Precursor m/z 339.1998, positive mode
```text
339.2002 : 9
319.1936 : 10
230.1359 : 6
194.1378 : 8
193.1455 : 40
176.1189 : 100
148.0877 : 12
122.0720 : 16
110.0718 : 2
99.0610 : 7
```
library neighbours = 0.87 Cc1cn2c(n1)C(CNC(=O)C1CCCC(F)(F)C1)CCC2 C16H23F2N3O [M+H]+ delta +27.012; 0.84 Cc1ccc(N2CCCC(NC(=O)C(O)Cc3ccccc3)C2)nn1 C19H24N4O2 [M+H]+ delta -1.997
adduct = [M+H]+
candidate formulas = C12H22N10O2 (-0.6 ppm), C17H24F2N4O (+2.1 ppm), C19H30O3S (+2.8 ppm); 29 CHNOPSFCl formulas within 10 ppm
formula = C17H24F2N4O
fragments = 319.1936 C17H24FN4O+, 230.1359 C12H18F2NO+, 99.0610 C6H8F+
smiles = Cc1ccc(N2CCCC(NC(=O)C3CCCC(F)(F)C3)C2)nn1
instrument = Bruker timsTOF Pro 2
collision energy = 40 eV
ccs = 176.2
